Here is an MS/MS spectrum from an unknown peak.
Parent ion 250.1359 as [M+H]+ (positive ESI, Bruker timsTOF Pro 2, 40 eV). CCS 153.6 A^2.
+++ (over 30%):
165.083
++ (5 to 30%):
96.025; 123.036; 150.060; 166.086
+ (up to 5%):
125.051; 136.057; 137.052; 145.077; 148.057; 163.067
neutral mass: 249.1277
precursor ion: C13H17FN3O+
formula: C13H16FN3O
smiles: O=C(NC1CC1)C1CCCN1c1ncccc1F
